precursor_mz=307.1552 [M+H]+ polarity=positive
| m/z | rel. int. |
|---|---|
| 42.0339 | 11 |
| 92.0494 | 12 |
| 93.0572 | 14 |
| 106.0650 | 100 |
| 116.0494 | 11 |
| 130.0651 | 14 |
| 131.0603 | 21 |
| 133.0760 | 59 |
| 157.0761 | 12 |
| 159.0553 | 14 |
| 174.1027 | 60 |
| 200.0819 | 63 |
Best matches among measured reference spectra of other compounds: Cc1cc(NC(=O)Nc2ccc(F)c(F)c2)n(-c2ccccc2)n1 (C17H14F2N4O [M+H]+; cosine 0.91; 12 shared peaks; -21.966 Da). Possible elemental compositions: C10H19F5N4O (+0.1 ppm), C14H23FO6 (+0.2 ppm), C18H18N4O (-0.4 ppm), C18H26S2 (+1.1 ppm), C10H20ClFN8 (-1.4 ppm); 14 CHNOPSFCl formulas within 5 ppm. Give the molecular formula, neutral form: C18H18N4O. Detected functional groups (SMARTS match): urea, benzene ring, pyrazole. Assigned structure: Cc1ccc(NC(=O)Nc2cc(C)nn2-c2ccccc2)cc1. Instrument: Orbitrap ID-X. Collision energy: NCE 60%.
